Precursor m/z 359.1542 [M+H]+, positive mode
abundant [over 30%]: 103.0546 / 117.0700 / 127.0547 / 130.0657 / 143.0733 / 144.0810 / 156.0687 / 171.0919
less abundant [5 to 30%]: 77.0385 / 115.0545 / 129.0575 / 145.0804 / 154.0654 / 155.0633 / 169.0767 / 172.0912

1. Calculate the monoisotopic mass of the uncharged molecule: 358.1463
2. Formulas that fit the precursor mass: C10H24ClFN8OS (+0.8 ppm), C9H24FN8O2PS (+1.3 ppm), C18H22N4O2S (+1.6 ppm), C25H23Cl (-5.3 ppm), C14H22N4O7 (-5.4 ppm); 78 CHNOPSFCl formulas within 10 ppm
3. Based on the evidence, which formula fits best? C18H22N4O2S
4. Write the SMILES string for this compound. c1cc(C(C)NS(=O)(=O)CC2(C#N)CCCC2)cc(-n2cccn2)c1
5. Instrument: Bruker timsTOF Pro 2
6. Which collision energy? 60 eV
7. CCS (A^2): 180.0
